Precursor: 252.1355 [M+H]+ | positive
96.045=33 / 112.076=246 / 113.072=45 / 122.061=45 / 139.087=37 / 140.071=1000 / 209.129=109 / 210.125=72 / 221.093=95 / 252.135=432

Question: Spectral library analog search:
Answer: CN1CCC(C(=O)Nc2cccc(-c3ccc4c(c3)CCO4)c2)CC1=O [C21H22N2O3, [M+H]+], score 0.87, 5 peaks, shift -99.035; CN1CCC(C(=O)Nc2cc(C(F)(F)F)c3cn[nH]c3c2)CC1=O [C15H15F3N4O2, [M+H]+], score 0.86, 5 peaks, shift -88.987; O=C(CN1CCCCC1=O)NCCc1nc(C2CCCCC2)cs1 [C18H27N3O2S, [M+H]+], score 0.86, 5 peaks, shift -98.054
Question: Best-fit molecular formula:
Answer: C12H17N3O3
Question: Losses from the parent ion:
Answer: CH5N (methylamine) to 221.093; CHNO (isocyanic acid) to 209.129
Question: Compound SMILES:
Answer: Cc1noc(C)c1NC(=O)C1CCN(C)C(=O)C1
Question: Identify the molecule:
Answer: N-(3,5-dimethyl-1,2-oxazol-4-yl)-1-methyl-2-oxopiperidine-4-carboxamide
Question: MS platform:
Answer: Bruker timsTOF Pro 2
Question: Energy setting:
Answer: 20 eV
